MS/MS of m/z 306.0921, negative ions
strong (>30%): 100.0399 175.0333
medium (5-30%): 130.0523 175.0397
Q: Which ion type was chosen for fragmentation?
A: [M-H]-
Q: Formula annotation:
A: C14H17N3O3S
Q: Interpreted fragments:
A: 175.0333 C9H7N2S-; 130.0523 C5H8NO3-; 100.0399 C4H6NO2-
Q: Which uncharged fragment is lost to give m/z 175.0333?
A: C5H9NO3
Q: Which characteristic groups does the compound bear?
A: alcohol; urea; benzene ring; thiazole
Q: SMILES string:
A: CC(CO)(CO)NC(=O)Nc1ncc(-c2ccccc2)s1
Q: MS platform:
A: Bruker timsTOF Pro 2
Q: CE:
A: 40 eV
Q: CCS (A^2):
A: 175.3
